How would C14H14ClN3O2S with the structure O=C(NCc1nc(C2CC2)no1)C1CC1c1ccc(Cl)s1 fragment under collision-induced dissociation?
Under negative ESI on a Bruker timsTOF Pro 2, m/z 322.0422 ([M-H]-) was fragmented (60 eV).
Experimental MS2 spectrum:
92.980   40 C5HS-
94.030   18 C5H4NO-
102.035   21
120.002   100 C7H4S-
121.010   68 C7H5S-
134.007   25 C7H4NS-
136.051   25 C6H6N3O-
144.045   23
147.014   15 C8H5NS-
148.023   16 C8H6NS-
176.013   16
185.034   16
